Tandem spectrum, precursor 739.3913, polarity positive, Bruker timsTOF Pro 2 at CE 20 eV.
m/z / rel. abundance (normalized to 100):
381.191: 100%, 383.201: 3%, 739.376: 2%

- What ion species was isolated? [2M+Na]+
- Give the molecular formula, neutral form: C19H26N4O3
